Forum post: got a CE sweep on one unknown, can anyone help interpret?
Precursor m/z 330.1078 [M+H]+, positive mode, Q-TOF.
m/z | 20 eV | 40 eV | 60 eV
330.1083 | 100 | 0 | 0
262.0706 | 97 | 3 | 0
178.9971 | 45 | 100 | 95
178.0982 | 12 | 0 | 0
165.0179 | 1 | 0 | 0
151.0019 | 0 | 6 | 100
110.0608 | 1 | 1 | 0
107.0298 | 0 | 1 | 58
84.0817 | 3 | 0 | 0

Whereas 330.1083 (C17H17FN3OS+) is the most intense fragment under gentle conditions, 151.0019 (C8H4FS+) prevails under harsh ones.
Question: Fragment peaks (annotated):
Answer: 262.0706 C14H13FNOS+, 178.9971 C9H4FOS+, 178.0982 C9H12N3O+, 151.0019 C8H4FS+
Question: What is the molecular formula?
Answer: C17H16FN3OS
Question: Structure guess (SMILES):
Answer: O=C(c1cc2c(F)cccc2s1)N1CCCC(n2cccn2)C1
